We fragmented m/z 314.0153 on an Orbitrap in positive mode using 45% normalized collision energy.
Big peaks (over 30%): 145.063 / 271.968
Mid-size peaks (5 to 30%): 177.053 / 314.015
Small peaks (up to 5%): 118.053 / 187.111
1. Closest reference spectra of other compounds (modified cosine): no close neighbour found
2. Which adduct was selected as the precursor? [M+H]+
3. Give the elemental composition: C11H12IN3
4. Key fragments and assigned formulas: 271.968 C8H7IN3+, 145.063 C8H7N3+
5. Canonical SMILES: CC(C)Nc1ncnc2ccc(I)cc12
